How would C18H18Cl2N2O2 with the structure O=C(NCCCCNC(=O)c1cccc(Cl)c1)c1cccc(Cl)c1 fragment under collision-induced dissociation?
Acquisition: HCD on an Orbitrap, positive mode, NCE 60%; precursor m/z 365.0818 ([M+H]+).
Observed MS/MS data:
"m/z","intensité"
"72.0803","11"
"129.0097","13"
"138.9940","100"
"139.0053","13"
